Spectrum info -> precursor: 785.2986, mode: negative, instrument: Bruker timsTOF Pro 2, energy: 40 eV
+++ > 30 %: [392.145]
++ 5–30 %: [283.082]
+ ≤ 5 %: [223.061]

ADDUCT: [2M-H]-
FORMULA: C17H18F3N7O
